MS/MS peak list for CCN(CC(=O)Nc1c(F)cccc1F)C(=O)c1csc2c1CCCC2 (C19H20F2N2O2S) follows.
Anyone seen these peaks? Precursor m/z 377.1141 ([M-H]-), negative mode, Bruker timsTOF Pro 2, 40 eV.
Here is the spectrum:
>30%: [136.0203 / 293.0739 / 323.1214 / 328.0690]
5-30%: [128.0315 / 245.0732 / 294.0802 / 295.0880 / 308.0626 / 357.1082]
